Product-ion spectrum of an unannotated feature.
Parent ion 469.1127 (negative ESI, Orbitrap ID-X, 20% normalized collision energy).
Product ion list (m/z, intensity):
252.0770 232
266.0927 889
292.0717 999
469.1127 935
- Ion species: [M-H]-
- Elemental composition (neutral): C23H17F3N4O4
- Which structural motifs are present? amide, benzene ring, pyridine, pyrimidine, trifluoromethyl
- Structure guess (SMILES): O=C(Cn1c(=O)n(Cc2ccccc2)c(=O)c2ncccc21)Nc1ccc(OC(F)(F)F)cc1
